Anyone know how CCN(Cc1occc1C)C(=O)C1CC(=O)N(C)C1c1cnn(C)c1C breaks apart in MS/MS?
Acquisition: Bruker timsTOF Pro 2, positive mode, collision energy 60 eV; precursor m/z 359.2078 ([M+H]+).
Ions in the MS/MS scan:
95.0496|100% C6H7O+
138.1031|25% C7H12N3+
133.0772|20% C8H9N2+
135.0919|11% C8H11N2+
161.0719|11% C9H9N2O+
109.0775|11% C6H9N2+
189.1021|5% C11H13N2O+
149.0721|5% C8H9N2O+
94.0651|5% C6H8N+
123.0924|4% C7H11N2+
121.0761|4% C7H9N2+
123.0554|3%
134.0849|3% C8H10N2+
97.0747|3%
120.0698|3% C7H8N2+
Collision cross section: 210.9
